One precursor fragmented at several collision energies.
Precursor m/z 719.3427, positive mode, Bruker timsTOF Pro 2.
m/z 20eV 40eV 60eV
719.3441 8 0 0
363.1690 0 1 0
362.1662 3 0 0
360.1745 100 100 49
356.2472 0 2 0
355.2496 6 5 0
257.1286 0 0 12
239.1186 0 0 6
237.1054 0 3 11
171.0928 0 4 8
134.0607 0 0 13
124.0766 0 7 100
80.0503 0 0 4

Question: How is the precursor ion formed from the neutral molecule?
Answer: [2M+H]+
Question: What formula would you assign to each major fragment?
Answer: 257.1286 C15H17N2O2+; 237.1054 C12H17N2OS+; 134.0607 C8H8NO+; 124.0766 C7H10NO+
Question: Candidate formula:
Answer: C19H25N3O2S
Question: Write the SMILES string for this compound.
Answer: Cc1c(NC(=O)C2CC3CCC2N3)cccc1C(=O)N1CCSCC1
